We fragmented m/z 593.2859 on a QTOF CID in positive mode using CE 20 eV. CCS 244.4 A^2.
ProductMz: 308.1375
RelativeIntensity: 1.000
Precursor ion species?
[2M+Na]+
MolecularFormula:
C16H19N3O2
Give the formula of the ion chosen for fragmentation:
C32H38N6NaO4+
Assigned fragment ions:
308.1375 C16H19N3NaO2+
Sum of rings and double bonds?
9
